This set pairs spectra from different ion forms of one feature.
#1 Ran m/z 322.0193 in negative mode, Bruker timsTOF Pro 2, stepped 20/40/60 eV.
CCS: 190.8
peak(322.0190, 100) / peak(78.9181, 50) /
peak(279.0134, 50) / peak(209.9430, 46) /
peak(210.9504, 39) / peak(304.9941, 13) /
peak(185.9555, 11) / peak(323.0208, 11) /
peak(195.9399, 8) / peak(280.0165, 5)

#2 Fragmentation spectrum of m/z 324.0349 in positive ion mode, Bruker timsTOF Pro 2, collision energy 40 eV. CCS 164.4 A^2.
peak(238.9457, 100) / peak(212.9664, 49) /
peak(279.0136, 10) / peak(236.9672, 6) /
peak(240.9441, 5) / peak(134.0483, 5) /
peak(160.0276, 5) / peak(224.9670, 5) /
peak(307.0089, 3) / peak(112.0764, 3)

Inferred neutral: 323.0266 from 322.0193 as [M-H]-, 323.0276 from 324.0349 as [M+H]+
Predicted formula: C13H14BrN3O2
Main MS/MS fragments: from the [M-H]- precursor, 304.9941 C13H10BrN2O2-; 279.0134 C12H12BrN2O-; 210.9504 C7H4BrN2O-; 209.9430 C7H3BrN2O-; 78.9181 Br-
SMILES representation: NC(=O)CC1(CNc2nc3cc(Br)ccc3o2)CC1
